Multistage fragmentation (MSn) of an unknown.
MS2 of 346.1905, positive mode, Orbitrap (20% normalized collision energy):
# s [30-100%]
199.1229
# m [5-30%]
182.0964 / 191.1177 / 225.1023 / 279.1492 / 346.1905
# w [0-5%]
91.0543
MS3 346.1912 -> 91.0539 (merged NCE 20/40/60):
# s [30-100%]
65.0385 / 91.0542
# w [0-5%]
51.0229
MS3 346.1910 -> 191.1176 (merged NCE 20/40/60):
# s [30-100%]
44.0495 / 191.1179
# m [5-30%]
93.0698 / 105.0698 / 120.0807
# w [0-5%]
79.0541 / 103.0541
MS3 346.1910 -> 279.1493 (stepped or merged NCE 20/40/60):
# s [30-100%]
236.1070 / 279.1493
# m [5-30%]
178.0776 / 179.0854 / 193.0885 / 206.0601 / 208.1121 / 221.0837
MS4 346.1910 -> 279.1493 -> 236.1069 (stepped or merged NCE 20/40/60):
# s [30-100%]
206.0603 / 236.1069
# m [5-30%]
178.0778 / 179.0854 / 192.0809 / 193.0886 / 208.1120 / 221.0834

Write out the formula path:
C22H24N3O+ -(C15H17N3O)-> C7H7+
C22H24N3O+ -(C11H9N)-> C11H15N2O+
C22H24N3O+ -(C4H5N)-> C18H19N2O+ -(C2H5N)-> C16H14NO+
Q: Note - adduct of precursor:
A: [M+H]+
Q: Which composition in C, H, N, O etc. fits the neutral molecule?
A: C22H23N3O
Q: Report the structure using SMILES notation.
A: c1cccc(C2c3cccn3CCN2C(=O)Nc2ccc(C)c(C)c2)c1
